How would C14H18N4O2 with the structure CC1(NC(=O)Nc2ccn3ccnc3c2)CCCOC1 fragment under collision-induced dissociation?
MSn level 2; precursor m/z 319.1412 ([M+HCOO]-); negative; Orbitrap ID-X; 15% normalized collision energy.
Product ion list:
tall (above 30% of base peak): 273.136 [C14H17N4O2-]. medium (5-30%): 44.998, 132.056 [C7H6N3-].
